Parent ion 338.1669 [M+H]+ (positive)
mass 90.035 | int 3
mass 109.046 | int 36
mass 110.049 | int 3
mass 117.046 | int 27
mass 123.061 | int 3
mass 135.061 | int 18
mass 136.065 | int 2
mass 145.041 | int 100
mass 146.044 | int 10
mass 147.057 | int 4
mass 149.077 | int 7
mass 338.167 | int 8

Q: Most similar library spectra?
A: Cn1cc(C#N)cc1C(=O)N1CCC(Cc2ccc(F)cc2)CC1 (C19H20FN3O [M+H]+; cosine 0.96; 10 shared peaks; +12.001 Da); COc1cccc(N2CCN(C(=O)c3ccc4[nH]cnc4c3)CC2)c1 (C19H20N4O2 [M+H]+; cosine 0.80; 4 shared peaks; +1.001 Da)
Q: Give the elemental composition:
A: C20H20FN3O
Q: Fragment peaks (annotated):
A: 145.041 C8H5N2O+; 135.061 C9H8F+; 109.046 C7H6F+
Q: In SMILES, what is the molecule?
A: O=C(c1cccc2[nH]ncc12)N1CCC(Cc2cccc(F)c2)CC1
Q: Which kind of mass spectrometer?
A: Bruker timsTOF Pro 2
Q: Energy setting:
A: 40 eV
Q: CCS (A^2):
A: 185.7
